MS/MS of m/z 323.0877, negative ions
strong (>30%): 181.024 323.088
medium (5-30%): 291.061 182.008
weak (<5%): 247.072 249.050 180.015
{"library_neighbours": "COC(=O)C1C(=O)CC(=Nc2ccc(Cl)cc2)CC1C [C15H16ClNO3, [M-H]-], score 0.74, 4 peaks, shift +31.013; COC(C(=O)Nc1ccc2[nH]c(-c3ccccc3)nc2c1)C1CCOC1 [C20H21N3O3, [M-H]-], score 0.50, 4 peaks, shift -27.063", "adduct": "[M-H]-", "candidate_formulas": "C9H16F4N2O6 (+1.6 ppm), C15H17FN2O3S (+1.8 ppm), C12H22Cl2N4S (+2.3 ppm); 73 CHNOPSFCl formulas within 10 ppm", "formula": "C15H17FN2O3S", "fragments": "291.061 C14H12FN2O2S-, 247.072 C13H12FN2S-, 181.024 C8H6FN2S-", "groups": "ester; amide; methoxy; benzene ring; thiazole; aryl fluoride", "smiles": "COC(=O)CC(C)CC(=O)Nc1nc2c(C)c(F)ccc2s1", "name": "methyl 4-[(5-fluoro-4-methyl-1,3-benzothiazol-2-yl)carbamoyl]-3-methylbutanoate", "instrument": "Bruker timsTOF Pro 2", "collision_energy": "stepped 20/40/60 eV", "ccs": "179.1"}
